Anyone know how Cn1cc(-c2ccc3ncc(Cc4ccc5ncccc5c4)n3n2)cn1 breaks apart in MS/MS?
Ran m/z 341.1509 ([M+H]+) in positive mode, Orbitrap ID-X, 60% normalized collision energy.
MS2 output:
105.0446	34
115.0541	38
142.0650	999	C10H8N+
143.0728	31	C10H9N+
144.0556	125
158.0713	33
166.0653	48
171.0667	81
185.0824	76
197.0698	30	C10H7N5+
211.0857	29	C11H9N5+
212.0935	239	C11H10N5+
